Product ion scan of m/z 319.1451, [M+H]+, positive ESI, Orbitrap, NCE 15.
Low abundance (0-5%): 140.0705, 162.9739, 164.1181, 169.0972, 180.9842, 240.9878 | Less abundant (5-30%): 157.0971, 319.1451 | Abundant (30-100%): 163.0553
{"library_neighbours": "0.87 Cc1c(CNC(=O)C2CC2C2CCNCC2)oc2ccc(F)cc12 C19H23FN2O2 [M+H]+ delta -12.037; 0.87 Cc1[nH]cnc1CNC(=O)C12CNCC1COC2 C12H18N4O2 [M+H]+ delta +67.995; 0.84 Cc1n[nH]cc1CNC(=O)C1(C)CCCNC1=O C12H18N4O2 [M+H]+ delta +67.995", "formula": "C17H19FN2O3", "smiles": "Cc1c(CNC(=O)C2CCN(C)C(=O)C2)oc2ccc(F)cc12"}
